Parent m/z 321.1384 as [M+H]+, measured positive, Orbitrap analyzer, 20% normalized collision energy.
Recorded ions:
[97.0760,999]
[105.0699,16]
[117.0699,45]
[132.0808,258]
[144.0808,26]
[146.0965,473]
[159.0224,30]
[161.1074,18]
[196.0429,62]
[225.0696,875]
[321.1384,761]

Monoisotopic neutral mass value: 320.1307
What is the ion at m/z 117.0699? C9H9+
Formula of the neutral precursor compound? C15H20N4O2S
Structure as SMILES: Cc1nn(C)cc1S(=O)(=O)NCC1Cc2ccccc2CN1
